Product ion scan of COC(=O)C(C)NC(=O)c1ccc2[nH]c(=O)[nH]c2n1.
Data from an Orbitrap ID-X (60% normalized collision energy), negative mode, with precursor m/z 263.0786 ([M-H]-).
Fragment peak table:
134.0354  100; 107.0246  25; 41.9981  16; 133.0276  10; 91.0297  9; 160.0511  5; 50.0031  4; 203.0569  4
